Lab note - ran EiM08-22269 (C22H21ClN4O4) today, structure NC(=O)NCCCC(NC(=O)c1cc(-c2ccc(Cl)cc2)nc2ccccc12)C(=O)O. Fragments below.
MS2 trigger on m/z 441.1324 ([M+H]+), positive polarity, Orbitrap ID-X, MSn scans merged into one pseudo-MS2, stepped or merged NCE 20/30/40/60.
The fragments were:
75.023 [26] = C6H3+
152.062 [37]
153.045 [51] = C10H5N2+
175.054 [28]
176.062 [115]
177.057 [99]
201.057 [69] = C15H7N+
202.065 [195] = C15H8N+
203.073 [1000] = C15H9N+
238.042 [559] = C15H9ClN+
239.049 [117]
240.057 [26] = C15H11ClN+
265.052 [105] = C16H10ClN2+
266.037 [103] = C16H9ClNO+
309.043 [52] = C17H10ClN2O2+
424.106 [68] = C22H19ClN3O4+
